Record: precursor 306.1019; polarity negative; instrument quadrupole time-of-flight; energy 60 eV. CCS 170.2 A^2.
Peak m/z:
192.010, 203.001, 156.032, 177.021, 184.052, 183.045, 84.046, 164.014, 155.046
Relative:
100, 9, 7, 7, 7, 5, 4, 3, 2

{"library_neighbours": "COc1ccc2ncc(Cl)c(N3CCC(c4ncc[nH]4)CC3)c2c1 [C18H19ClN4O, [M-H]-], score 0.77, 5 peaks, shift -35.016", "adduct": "[M-H]-", "candidate_formulas": "C15H18ClN3O2 (+1.4 ppm), C8H15ClFN9O (+6.4 ppm), C8H14F5N5O2 (+7.8 ppm), C12H18FNO7 (+8.0 ppm), C16H21NOS2 (+8.9 ppm); 41 CHNOPSFCl formulas within 10 ppm", "formula": "C15H18ClN3O2", "fragments": "203.001 C10H4ClN2O-, 177.021 C9H6ClN2-, 84.046 C4H6NO-", "name": "3-[(3-chloro-6-methoxyquinolin-4-yl)amino]-2,2-dimethylpropanamide", "smiles": "COc1ccc2ncc(Cl)c(NCC(C)(C)C(N)=O)c2c1"}
